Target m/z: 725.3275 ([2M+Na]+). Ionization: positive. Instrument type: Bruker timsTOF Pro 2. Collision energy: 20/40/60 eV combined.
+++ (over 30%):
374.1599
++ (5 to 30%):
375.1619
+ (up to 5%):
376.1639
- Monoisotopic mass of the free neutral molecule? 351.1695
- What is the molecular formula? C19H21N5O2
